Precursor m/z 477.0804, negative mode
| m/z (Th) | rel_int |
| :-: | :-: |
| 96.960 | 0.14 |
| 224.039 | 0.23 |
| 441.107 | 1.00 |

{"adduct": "[M+Cl]-", "neutral_mass": "442.1111", "formula": "C21H19FN4O4S", "fragments": "96.960 HO4S-", "rdbe": "14", "groups": "imide, sulfone, urea, benzene ring, pyrazole, aryl fluoride", "smiles": "CC1(c2ccc(S(C)(=O)=O)cc2)NC(=O)N(Cc2ccn(-c3ccccc3F)n2)C1=O", "instrument": "Orbitrap ID-X", "collision_energy": "NCE 20%"}
